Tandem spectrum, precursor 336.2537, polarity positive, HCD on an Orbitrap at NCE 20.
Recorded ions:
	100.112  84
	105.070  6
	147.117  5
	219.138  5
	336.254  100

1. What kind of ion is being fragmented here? [M+H]+
2. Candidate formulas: C13H33N7OS (-0.9 ppm), C20H33NO3 (+1.1 ppm), C18H35F2NS (+1.8 ppm), C17H34FNO4 (-2.3 ppm), C14H34N5O2P (+4.2 ppm); 6 CHNOPSFCl formulas within 5 ppm
3. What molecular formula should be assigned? C20H33NO3
4. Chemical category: Benzene and substituted derivatives / Phenylpropanes
5. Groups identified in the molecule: ester, tertiary amine, benzene ring
6. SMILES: CCN(CC)CCOCCOC(=O)C(CC)(CC)c1ccccc1
7. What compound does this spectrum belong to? Oxeladin
